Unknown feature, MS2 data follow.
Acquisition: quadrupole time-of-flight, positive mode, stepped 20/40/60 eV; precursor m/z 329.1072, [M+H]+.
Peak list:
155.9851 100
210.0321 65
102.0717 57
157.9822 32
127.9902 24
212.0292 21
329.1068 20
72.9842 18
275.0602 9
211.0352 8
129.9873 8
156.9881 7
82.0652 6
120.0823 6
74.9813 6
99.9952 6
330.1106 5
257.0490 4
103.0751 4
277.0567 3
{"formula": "C15H18ClFN2O3", "smiles": "O=C(c1cnc(OCC2CC2)c(Cl)c1)N1CC(F)CC1CO"}
